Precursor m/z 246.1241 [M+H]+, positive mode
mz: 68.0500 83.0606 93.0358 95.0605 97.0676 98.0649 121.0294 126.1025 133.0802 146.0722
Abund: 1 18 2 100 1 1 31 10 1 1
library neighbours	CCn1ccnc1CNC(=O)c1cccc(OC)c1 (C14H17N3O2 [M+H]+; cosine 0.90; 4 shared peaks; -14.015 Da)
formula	C13H15N3O2
fragments	121.0294 C7H5O2+, 95.0605 C5H7N2+, 83.0606 C4H7N2+
groups	amide, phenol, benzene ring, pyrazole
smiles	CN(Cc1cnn(C)c1)C(=O)c1ccccc1O
name	2-hydroxy-N-methyl-N-[(1-methyl-1H-pyrazol-4-yl)methyl]benzamide
instrument	Bruker timsTOF Pro 2
collision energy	40 eV
ccs	160.3
